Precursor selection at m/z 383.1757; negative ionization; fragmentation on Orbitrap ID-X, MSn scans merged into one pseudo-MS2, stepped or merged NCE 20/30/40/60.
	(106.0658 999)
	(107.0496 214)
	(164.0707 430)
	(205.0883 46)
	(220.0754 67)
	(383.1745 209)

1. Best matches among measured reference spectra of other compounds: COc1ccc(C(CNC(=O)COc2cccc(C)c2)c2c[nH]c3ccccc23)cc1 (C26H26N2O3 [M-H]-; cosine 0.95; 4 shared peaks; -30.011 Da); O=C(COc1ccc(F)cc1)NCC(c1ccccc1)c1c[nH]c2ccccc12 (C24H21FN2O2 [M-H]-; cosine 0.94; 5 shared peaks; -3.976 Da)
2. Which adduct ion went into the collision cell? [M-H]-
3. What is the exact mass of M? 384.1838
4. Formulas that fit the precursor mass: C15H30FN2O6P (+1.1 ppm), C25H24N2O2 (-2.1 ppm), C10H28N10O2S2 (-2.2 ppm), C10H25FN10O3S (+3.6 ppm); 42 CHNOPSFCl formulas within 5 ppm
5. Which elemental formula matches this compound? C25H24N2O2
6. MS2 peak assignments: 205.0883 C15H11N-, 164.0707 C9H10NO2-, 107.0496 C7H7O-, 106.0658 C7H8N-
7. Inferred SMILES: Cc1ccccc1OCC(=O)NCC(c1ccccc1)c1c[nH]c2ccccc12
